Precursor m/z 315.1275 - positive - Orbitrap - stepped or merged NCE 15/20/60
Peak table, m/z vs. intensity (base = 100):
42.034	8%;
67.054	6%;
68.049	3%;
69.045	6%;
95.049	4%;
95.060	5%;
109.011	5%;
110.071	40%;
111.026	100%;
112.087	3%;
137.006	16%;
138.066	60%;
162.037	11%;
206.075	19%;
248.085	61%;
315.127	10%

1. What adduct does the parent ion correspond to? [M+H]+
2. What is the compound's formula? C16H18N4OS
3. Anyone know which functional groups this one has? amide, thiophene, pyrazole
4. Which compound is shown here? EiM08-39301
5. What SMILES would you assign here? Cc1n[nH]c(C)c1NC(=O)CC(c1ccsc1)n1cccc1
